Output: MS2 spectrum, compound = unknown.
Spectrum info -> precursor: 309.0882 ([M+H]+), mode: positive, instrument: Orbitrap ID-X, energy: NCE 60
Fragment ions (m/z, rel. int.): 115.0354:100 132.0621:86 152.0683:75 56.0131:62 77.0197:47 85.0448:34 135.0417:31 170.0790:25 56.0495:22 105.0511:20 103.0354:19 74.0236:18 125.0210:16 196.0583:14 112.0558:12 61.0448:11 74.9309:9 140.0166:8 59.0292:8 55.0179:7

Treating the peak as [M+H]+ leaves a neutral of 309.0882 - 1.0073 = 308.0809 Da.
With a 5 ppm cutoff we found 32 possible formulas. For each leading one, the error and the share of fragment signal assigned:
C12H15F3N2O2S +0.9 ppm, 99%
C11H14F2N2O6 -3.5 ppm, 83%
C9H13F5N2O4 +4.5 ppm, 79%
C12H15F3N2O2S accounts for m/z 135.0417 as C6H6F3+, something the runner-up C11H14F2N2O6 cannot do.
C12H15F3N2O2S accounts for the largest share of fragment intensity and is selected (+0.9 ppm, RDBE 5).
So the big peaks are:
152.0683 C6H9F3N+, loss of C6H7NO2S
132.0621 C6H8F2N+, loss of C6H8FNO2S
115.0354 C6H5F2+, loss of C6H11FN2O2S
77.0197 C3H3F2+, loss of C9H13FN2O2S
56.0131 C2H2NO+, loss of C10H14F3NOS
Portions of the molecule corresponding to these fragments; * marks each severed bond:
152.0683 *N1CCC(*)(C(F)(F)F)CC1
The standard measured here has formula C12H15F3N2O2S and structure Cc1cscc1NC(=O)N1CCC(O)(C(F)(F)F)CC1.
